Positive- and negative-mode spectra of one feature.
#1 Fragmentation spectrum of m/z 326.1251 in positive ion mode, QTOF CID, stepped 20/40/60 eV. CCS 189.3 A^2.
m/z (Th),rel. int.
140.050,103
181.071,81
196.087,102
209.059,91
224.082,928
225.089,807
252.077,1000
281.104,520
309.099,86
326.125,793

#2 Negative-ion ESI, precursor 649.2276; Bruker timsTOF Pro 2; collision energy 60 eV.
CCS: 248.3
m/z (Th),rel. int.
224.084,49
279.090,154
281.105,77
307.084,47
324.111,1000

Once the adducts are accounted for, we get 325.1178 from 326.1251 as [M+H]+, 325.1174 from 649.2276 as [2M-H]-.
Which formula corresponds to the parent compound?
C16H15N5O3
Fragmentation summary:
from the [M+H]+ precursor, 309.099 C16H13N4O3+, 281.104 C15H13N4O2+, 252.077 C14H10N3O2+, 224.082 C13H10N3O+, 196.087 C12H10N3+
Proposed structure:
Cn1c(=O)[nH]c2ncc(-c3cccc(C(=O)NCC(N)=O)c3)cc21
